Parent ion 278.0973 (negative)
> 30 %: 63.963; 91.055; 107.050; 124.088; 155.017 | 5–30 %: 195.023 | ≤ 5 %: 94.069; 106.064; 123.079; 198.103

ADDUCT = [M-H]-
NEUTRAL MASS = 279.1041
CANDIDATE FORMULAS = C13H17N3O2S (+1.5 ppm), C10H18FN3O3S (-2.6 ppm), C11H19FNO4P (+3.6 ppm); 23 CHNOPSFCl formulas within 10 ppm
FORMULA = C13H17N3O2S
PRECURSOR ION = C13H16N3O2S-
FRAGMENTS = 155.017 C7H7O2S-, 91.055 C7H7-, 63.963 O2S-
NAME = 4-methyl-N-[3-(propan-2-yl)-1H-pyrazol-5-yl]benzene-1-sulfonamide
SMILES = Cc1ccc(S(=O)(=O)Nc2cc(C(C)C)n[nH]2)cc1
INSTRUMENT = Bruker timsTOF Pro 2
COLLISION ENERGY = 60 eV
CCS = 166.9
